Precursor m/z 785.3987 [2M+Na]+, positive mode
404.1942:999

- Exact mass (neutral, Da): 381.2052
- Suggest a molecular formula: C22H27N3O3
- Which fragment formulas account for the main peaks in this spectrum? 404.1942 C22H27N3NaO3+
- MS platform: Bruker timsTOF Pro 2
- Energy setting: 40 eV
- Collision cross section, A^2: 280.2
